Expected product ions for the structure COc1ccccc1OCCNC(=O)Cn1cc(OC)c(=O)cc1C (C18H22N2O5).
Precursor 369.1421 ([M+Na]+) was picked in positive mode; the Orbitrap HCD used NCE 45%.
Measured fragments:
161.0446	999
174.0527	466
202.0477	270
369.1425	57
